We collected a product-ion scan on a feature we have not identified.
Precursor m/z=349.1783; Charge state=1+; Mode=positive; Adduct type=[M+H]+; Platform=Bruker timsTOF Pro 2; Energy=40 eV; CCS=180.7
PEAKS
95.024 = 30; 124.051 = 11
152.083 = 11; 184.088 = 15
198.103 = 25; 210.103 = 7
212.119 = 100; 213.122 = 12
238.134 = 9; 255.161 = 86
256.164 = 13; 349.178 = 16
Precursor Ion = C19H21N6O+
Fragments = 255.161 C15H19N4+, 212.119 C13H14N3+, 198.103 C12H12N3+, 184.088 C11H10N3+, 95.024 C4H3N2O+
Formula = C19H20N6O
Rdbe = 13
Groups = amide, aniline nitrogen, benzene ring, pyrazole
Smiles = O=C(c1cc[nH]n1)N1CCCN(c2ccc(-c3ccccc3)nn2)CC1
